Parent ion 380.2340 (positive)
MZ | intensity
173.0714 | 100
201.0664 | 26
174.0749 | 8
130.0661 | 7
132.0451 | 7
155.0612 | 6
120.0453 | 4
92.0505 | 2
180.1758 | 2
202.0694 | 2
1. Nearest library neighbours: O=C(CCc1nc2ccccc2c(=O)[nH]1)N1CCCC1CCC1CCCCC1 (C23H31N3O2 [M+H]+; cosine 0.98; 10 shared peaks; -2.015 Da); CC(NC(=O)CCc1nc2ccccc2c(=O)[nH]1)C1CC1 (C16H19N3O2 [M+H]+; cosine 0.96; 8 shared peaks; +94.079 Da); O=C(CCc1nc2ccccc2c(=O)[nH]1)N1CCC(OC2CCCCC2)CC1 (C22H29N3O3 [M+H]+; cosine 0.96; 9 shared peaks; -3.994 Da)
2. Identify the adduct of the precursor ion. [M+H]+
3. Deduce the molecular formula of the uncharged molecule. C23H29N3O2
4. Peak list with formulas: 201.0664 C11H9N2O2+, 173.0714 C10H9N2O+, 155.0612 C10H7N2+
5. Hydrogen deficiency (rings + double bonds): 11
6. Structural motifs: amide; benzene ring; pyrrolidine; pyrimidine
7. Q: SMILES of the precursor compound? O=C(CCc1nc2ccccc2c(=O)[nH]1)N1CCCC1CC1CC2CCC1C2
8. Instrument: Bruker timsTOF Pro 2
9. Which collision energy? 60 eV
10. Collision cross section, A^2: 199.9
